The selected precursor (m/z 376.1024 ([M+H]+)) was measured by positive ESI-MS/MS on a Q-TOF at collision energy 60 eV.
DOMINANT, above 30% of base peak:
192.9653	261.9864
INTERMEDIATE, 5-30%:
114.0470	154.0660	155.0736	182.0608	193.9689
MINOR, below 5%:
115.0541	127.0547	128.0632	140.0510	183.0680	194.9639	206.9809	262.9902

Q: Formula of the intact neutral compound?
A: C18H22BrN3O
Q: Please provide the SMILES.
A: CNCC1CCN(C(=O)c2ccc(-c3ccccc3Br)n2C)C1
